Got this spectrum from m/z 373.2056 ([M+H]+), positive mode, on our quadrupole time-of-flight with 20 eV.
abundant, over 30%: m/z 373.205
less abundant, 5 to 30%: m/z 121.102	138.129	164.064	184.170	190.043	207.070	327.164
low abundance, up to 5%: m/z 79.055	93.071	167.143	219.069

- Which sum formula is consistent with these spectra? C17H26F2N4O3
- Note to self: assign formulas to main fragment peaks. 327.164 C15H21F2N4O2+, 207.070 C6H9F2N4O2+, 164.064 C5H8F2N3O+
- Best-matching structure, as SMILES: n1(C)nc(NC(=O)NC2CC(OCC)C23CCCCC3)cc1OC(F)F
